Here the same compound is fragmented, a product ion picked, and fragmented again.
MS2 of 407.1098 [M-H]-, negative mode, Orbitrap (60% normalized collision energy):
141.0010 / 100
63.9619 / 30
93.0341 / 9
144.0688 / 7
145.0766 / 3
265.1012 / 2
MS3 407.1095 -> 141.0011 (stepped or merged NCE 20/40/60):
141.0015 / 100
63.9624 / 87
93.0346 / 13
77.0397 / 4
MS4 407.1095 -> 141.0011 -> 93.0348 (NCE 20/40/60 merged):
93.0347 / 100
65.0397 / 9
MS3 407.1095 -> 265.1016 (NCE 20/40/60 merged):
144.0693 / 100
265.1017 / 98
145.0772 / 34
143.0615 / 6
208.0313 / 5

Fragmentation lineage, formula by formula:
C19H23N2O4S2- -(C13H18N2O2S)-> C6H5O2S- -(OS)-> C6H5O-
C19H23N2O4S2- -(C6H6O2S)-> C13H17N2O2S-
Candidate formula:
C19H24N2O4S2
Predicted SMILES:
CC(C)CS(=O)(=O)Nc1ccc2c(c1)CCCN2S(=O)(=O)c1ccccc1
